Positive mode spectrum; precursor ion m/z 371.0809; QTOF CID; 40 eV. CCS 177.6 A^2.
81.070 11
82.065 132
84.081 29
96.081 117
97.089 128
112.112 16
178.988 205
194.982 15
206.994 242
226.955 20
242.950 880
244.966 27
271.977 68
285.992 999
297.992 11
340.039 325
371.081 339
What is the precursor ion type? [M+H]+
Anyone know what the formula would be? C14H18ClF3N2O2S
State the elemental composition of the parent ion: C14H19ClF3N2O2S+
Key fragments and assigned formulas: 340.039 C13H14ClF3NO2S+; 285.992 C9H8ClF3NO2S+; 271.977 C8H6ClF3NO2S+; 242.950 C7H3ClF3O2S+; 97.089 C6H11N+; 96.081 C6H10N+; 82.065 C5H8N+
Predicted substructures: secondary amine; sulfonamide; benzene ring; piperidine; trifluoromethyl; aryl chloride
Structure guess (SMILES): CNCC1CCCN(S(=O)(=O)c2ccc(C(F)(F)F)cc2Cl)C1
